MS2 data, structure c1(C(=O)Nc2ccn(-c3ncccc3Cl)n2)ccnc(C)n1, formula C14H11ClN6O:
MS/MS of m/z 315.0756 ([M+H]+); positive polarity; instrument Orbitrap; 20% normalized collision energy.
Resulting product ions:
315.075:100[C14H12ClN6O+] 297.065:31[C14H10ClN6+] 221.022:5[C9H6ClN4O+] 95.060:7[C5H7N2+] 93.044:3[C5H5N2+]
